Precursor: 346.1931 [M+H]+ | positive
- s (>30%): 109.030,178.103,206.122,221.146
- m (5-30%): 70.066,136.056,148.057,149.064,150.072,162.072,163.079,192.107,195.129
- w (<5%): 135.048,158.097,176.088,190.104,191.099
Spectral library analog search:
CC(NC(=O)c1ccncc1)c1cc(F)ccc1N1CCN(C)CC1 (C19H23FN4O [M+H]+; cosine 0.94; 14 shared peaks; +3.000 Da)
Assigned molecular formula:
C19H24FN3O2
Identify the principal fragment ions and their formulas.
206.122 C12H15FN2+; 178.103 C11H13FN+; 109.030 C6H5O2+
Assigned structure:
Cc1ccoc1C(=O)NC(C)c1cc(F)ccc1N1CCN(C)CC1
Instrument:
Bruker timsTOF Pro 2
Collision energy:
40 eV
CCS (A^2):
180.4
